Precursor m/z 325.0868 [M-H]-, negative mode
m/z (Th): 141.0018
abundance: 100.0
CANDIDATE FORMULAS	C13H24FO2PS2 (+0.4 ppm), C14H18N2O5S (+1.3 ppm), C10H17F2N4O4P (-4.5 ppm), C11H17ClF2N4O3 (-5.1 ppm); 75 CHNOPSFCl formulas within 10 ppm
FORMULA	C14H18N2O5S
FRAGMENTS	141.0018 C6H5O2S-
SMILES	COC(=O)c1ccc(C(=O)NC2CCCN(C(=O)OC)C2)s1
NAME	methyl 3-[5-(methoxycarbonyl)thiophene-2-amido]piperidine-1-carboxylate
INSTRUMENT	Bruker timsTOF Pro 2
COLLISION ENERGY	40 eV
CCS	181.5
